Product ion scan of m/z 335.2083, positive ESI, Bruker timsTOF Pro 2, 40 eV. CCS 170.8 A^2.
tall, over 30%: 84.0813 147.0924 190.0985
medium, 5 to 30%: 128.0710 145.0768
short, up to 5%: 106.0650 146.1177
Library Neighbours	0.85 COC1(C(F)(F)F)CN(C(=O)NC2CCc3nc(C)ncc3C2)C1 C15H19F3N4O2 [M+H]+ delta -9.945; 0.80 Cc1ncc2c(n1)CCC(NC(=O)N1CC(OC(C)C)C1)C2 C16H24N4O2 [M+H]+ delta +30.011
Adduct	[M+H]+
Neutral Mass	334.2005
Formula	C17H26N4O3
Smiles	C1(OCCO)CCCN(C(=O)NC2CCc3nc(C)ncc3C2)C1
